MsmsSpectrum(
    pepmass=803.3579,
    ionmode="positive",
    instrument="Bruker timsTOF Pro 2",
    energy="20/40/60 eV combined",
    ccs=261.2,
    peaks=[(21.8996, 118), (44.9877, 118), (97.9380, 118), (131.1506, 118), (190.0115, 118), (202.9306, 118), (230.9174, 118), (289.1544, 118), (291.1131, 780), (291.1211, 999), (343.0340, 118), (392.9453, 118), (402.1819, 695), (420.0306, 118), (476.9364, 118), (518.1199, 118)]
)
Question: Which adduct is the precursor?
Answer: [2M+H]+
Question: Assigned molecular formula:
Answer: C24H23N3O3
Question: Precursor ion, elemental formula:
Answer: C48H47N6O6+
Question: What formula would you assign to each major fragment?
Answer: 402.1819 C24H24N3O3+; 291.1131 C18H15N2O2+
Question: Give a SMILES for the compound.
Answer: COc1ccc(-c2nn(Cc3ccccc3)cc2C(=O)NCCc2ccco2)cc1
Question: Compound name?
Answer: 1-benzyl-N-[2-(furan-2-yl)ethyl]-3-(4-methoxyphenyl)-1H-pyrazole-4-carboxamide
